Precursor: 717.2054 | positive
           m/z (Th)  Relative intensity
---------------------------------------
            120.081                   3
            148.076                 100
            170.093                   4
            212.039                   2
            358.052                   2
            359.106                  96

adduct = [2M+H]+
formula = C18H18N2O4S
fragments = 359.106 C18H19N2O4S+; 148.076 C9H10NO+
groups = lactam; aniline nitrogen; sulfonamide; benzene ring
smiles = Cc1ccc2c(c1)OCCN2S(=O)(=O)c1ccc2c(c1)C(=O)NCC2
instrument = Bruker timsTOF Pro 2
collision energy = 40 eV
ccs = 251.3
